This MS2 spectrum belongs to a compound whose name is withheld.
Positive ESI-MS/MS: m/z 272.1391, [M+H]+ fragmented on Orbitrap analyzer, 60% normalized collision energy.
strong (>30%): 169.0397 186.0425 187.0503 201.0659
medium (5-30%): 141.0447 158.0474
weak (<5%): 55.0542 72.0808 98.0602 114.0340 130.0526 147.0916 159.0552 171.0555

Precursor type [M+H]+; M(neutral) = 272.1391 - 1.0073 = 271.1318 Da.
The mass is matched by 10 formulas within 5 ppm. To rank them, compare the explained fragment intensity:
C15H17N3O2 -0.9 ppm, 100%
C7H19ClFN7O -2.0 ppm, 58%
C8H14FN9O +4.8 ppm, 34%
C8H17N9S -3.5 ppm, 3%
Record: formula C15H17N3O2; mass accuracy -0.9 ppm; RDBE 9; chosen by fragment support.
Explained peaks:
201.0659 C11H9N2O2+, loss of pyrrolidine (C4H9N)
187.0503 C10H7N2O2+, loss of C5H11N
186.0425 C10H6N2O2+, loss of C5H12N
169.0397 C10H5N2O+, loss of C5H13NO
158.0474 C9H6N2O+, loss of C6H12NO
141.0447 C9H5N2+, loss of C6H13NO2
130.0526 C8H6N2+, loss of C7H12NO2
Putative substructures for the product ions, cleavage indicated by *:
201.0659 *C(=O)Nc1ccc2nc(OC)ccc2c1
187.0503 *Oc1ccc2cc(NC(*)=O)ccc2n1
186.0425 *Oc1ccc2cc(NC(*)=O)ccc2n1
169.0397 *C(=O)Nc1ccc2nc(*)ccc2c1
Compound: COc1ccc2cc(NC(=O)N3CCCC3)ccc2n1; Formula: C15H17N3O2
